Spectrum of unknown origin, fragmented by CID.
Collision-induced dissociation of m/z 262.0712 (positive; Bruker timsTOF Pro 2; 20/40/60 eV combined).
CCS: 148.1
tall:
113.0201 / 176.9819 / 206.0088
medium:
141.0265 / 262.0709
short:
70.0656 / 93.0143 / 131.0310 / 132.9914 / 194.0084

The [M+H-H2O]+ assignment implies a neutral mass of 262.0712 + 17.0033 = 279.0745 Da.
Formula: C11H15F2NO3S, +1.5 ppm, RDBE 4 (one of 28 candidates at 10 ppm).
Proposed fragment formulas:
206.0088 C7H6F2NO2S+, loss of C4H8
176.9819 C6H3F2O2S+, loss of C5H11N
113.0201 C6H3F2+, loss of C5H11NO2S
70.0656 C4H8N+, loss of C7H6F2O2S
Rough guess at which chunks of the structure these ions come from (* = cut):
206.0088 *CNS(=O)(=O)c1cc(F)cc(F)c1
176.9819 *S(=O)(=O)c1cc(F)cc(F)c1
113.0201 *c1cc(F)cc(F)c1
So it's CCCC(O)CNS(=O)(=O)c1cc(F)cc(F)c1, which fits C11H15F2NO3S.
